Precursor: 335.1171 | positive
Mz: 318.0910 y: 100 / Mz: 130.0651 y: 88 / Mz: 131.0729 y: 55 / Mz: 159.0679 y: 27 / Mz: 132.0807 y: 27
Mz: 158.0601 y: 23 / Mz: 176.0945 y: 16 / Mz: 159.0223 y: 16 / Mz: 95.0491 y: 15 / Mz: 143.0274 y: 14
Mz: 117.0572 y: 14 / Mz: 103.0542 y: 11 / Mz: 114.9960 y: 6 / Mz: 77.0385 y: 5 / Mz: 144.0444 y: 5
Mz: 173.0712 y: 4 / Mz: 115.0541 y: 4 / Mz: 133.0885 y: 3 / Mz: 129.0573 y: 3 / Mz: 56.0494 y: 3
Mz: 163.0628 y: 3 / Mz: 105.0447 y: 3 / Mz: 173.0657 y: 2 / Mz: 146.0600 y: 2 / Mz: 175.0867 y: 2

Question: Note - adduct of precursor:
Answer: [M+H]+
Question: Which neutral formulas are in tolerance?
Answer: C15H18N4O3S (-0.4 ppm), C13H12F2N8O (-1.2 ppm), C23H14N2O (-2.4 ppm); 40 CHNOPSFCl formulas within 5 ppm
Question: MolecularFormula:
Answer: C15H18N4O3S
Question: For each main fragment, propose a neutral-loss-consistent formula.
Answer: 318.0910 C15H16N3O3S+, 176.0945 C10H12N2O+, 159.0679 C10H9NO+, 159.0223 C5H7N2O2S+, 158.0601 C10H8NO+, 132.0807 C9H10N+, 131.0729 C9H9N+, 130.0651 C9H8N+
Question: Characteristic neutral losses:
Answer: H3N (ammonia) to 318.0910
Question: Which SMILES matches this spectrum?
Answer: O=C(N)c1cccc2c1CCCN2S(=O)(=O)c1cnn(CC)c1
Question: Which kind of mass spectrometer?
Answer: Orbitrap ID-X, MSn scans merged into one pseudo-MS2
Question: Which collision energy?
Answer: merged NCE 15/20/40/60
